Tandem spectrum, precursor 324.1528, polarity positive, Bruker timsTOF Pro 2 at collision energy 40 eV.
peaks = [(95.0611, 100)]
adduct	[M+H]+
candidate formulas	C11H22F5N3S (+0.2 ppm), C8H21ClF3N7O (+2.2 ppm), C15H24ClF2NO2 (-2.6 ppm), C16H19F2N3O2 (+3.1 ppm), C14H27FNO2PS (-8.9 ppm); 34 CHNOPSFCl formulas within 10 ppm
formula	C16H19F2N3O2
smiles	Cn1nccc1CN1CCOC(c2cccc(OC(F)F)c2)C1
name	2-[3-(difluoromethoxy)phenyl]-4-[(1-methyl-1H-pyrazol-5-yl)methyl]morpholine
